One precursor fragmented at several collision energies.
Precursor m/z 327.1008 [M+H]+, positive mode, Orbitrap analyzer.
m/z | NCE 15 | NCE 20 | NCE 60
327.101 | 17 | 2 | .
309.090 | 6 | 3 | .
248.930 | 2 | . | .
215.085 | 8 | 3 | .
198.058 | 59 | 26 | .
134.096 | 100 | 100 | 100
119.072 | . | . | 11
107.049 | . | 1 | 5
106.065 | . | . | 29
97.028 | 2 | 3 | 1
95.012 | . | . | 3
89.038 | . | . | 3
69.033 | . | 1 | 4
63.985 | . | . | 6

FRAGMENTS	198.058 C9H12NO2S+, 106.065 C7H8N+
FORMULA	C14H18N2O5S
SMILES	c1(S(=O)(=O)NCC)ccc(CNC(=O)C2(C(=O)O)CC2)cc1
